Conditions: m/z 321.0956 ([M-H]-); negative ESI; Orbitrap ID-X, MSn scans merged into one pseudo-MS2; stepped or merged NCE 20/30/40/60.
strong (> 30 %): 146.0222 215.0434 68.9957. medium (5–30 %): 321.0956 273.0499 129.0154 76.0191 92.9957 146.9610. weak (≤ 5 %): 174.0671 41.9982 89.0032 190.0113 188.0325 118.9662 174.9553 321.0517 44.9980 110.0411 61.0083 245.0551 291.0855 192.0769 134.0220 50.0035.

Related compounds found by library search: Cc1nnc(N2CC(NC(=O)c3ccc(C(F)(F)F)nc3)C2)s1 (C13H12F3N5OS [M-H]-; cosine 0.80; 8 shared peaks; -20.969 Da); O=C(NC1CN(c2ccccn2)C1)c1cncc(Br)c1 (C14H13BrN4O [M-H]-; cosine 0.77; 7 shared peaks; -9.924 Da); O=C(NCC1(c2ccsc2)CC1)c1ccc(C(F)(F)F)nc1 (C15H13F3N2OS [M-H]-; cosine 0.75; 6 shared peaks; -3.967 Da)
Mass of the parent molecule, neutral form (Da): 322.1041
Chemical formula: C15H13F3N4O
What's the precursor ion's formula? C15H12F3N4O-
Top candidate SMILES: C(=O)(NC1CN(c2ccccn2)C1)c1ccc(C(F)(F)F)nc1
